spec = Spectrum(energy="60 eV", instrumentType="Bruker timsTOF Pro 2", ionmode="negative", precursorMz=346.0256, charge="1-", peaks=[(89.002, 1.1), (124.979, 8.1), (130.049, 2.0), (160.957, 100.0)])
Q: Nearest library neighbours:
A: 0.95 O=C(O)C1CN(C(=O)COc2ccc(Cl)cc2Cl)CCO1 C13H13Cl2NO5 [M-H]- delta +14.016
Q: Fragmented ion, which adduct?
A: [M-H]-
Q: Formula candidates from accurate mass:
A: C14H15Cl2NO5 (+0.4 ppm), C10H15F2NO6S2 (+5.7 ppm), C13H12ClF2N3O2S (+6.3 ppm); 114 CHNOPSFCl formulas within 10 ppm
Q: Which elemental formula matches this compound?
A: C14H15Cl2NO5
Q: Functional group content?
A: carboxylic acid; amide; benzene ring; morpholine; aryl chloride
Q: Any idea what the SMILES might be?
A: CC(Oc1cccc(Cl)c1Cl)C(=O)N1CCOC(C(=O)O)C1
Q: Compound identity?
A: 4-[2-(2,3-dichlorophenoxy)propanoyl]morpholine-2-carboxylic acid
